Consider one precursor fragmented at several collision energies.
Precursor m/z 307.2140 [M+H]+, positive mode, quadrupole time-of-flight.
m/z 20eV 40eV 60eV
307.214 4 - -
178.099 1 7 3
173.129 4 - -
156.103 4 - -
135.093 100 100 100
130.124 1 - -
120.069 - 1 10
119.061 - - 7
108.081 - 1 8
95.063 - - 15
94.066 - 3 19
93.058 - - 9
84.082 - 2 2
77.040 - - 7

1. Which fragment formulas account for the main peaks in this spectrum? 135.093 C8H11N2+, 120.069 C7H8N2+, 94.066 C6H8N+
2. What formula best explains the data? C16H26N4O2
3. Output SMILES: CCOC1CCCN(C(=O)NC2CCCc3c2cnn3C)C1
4. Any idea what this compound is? 3-ethoxy-N-(1-methyl-4,5,6,7-tetrahydro-1H-indazol-4-yl)piperidine-1-carboxamide
